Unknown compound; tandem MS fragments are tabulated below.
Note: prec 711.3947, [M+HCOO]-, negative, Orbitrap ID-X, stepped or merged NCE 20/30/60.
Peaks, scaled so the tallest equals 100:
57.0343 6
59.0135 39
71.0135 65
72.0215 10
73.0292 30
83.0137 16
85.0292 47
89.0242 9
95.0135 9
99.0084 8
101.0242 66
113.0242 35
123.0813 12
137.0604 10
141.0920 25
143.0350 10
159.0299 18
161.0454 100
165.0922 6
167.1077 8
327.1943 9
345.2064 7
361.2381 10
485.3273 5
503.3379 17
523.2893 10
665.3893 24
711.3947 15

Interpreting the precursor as [M+HCOO]- gives M = 711.3947 - 44.9982, i.e. 666.3965 Da.
A 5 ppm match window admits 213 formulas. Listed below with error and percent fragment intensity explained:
C33H50N10O5 -0.1 ppm, 100%
C33H55F5N4O2S -0.1 ppm, 100%
C40H56ClFN2O3 +0.2 ppm, 100%
C35H53F3N4O5 -0.5 ppm, 100%
C36H58O11 -2.1 ppm, 99%
Tie-break: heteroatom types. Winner C36H58O11 (-2.1 ppm, RDBE 8); runner-up C33H50N10O5 needs more element kinds.
Interpretation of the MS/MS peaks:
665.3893 C36H57O11-, loss of formic acid from the adduct (CH2O2)
161.0454 C6H9O5-, loss of C31H50O8
141.0920 C8H13O2-, loss of C29H46O11
113.0242 C5H5O3-, loss of C32H54O10; hexuronic-acid or hexose ring fragment
101.0242 C4H5O3-, loss of C33H54O10
85.0292 C4H5O2-, loss of C33H54O11
73.0292 C3H5O2-, loss of C34H54O11
71.0135 C3H3O2-, loss of C34H56O11
59.0135 C2H3O2-, loss of C35H56O11; acetate or sugar cross-ring ion
Portions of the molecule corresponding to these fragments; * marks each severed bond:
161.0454 *C1OC(CO)C(O)C(O)C1O
141.0920 *C(C)(O)C(O)CC=C(C)C
101.0242 *C(O)C(O)C(*)CO
85.0292 *CC(O)C(*)(C)O
This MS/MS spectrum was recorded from CC(C)=CCC(O)C(C)(O)C1C(O)CC2(C)C3CC=C4C(CC(O)C(OC5OC(CO)C(O)C(O)C5O)C4(C)C)C3(C)C(=O)CC12C, which has the formula C36H58O11.
